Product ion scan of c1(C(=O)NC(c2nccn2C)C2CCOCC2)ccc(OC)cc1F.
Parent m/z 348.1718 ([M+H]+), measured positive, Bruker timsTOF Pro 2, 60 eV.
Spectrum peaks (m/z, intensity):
77.0397 5
81.0458 6
83.0617 7 C4H7N2+
95.0300 8 C6H4F+
95.0616 34
96.0690 31 C5H8N2+
109.0769 4
110.0171 10
119.0609 6 C7H7N2+
120.0699 13
121.0765 9 C7H9N2+
133.0770 47
134.0846 36
145.0770 7
146.0844 9
147.0926 48
149.1081 100
153.0357 54 C8H6FO2+
159.0924 7
161.1083 8
CCS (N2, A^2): 184.7
